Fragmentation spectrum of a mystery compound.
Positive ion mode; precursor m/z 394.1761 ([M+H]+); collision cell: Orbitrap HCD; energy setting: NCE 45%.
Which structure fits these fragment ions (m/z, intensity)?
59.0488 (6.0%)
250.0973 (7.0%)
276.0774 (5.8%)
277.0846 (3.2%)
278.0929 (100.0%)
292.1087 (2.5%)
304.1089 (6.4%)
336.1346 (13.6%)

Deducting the [M+H]+ adduct from the precursor gives 394.1761 - 1.0073 = 393.1688 Da.
The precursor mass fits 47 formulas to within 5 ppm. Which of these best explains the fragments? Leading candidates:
C22H23N3O4 -0.1 ppm, 100%
C14H27N5O6S +1.6 ppm, 100%
C12H29FN3O8P +3.0 ppm, 100%
Fragment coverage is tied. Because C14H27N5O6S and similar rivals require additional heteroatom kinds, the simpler C22H23N3O4 is chosen (-0.1 ppm; RDBE 13).
My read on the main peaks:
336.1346 C19H18N3O3+, loss of C3H6O
304.1089 C18H14N3O2+, loss of C4H10O2
278.0929 C16H12N3O2+, loss of C6H12O2
250.0973 C15H12N3O+, loss of C7H12O3
59.0488 C3H7O+, loss of C19H17N3O3
Class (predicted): Benzodiazines
Identity: Erlotinib, C22H23N3O4, structure C#Cc1cccc(Nc2ncnc3cc(OCCOC)c(OCCOC)cc23)c1.
